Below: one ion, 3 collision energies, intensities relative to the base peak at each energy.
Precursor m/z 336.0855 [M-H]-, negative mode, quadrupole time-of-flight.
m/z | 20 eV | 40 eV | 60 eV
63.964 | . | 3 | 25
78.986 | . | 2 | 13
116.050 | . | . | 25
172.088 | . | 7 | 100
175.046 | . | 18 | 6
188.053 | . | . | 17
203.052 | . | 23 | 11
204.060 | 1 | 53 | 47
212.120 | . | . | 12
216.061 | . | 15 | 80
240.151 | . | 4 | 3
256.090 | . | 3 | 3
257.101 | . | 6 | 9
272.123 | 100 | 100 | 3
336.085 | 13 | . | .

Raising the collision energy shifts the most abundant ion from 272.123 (C15H18N3S-) to 172.088 (C10H10N3-).
Identify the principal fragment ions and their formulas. 272.123 C15H18N3S-; 216.061 C11H10N3S-; 204.060 C10H10N3S-; 172.088 C10H10N3-; 78.986 CH3O2S-; 63.964 O2S-
Formula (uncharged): C15H19N3O2S2
Which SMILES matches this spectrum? CCc1ccc(-c2nnc(SCC3(C)CS(=O)(=O)C3)[nH]2)cc1
Compound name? 3-({[5-(4-ethylphenyl)-4H-1,2,4-triazol-3-yl]sulfanyl}methyl)-3-methyl-1lambda6-thietane-1,1-dione
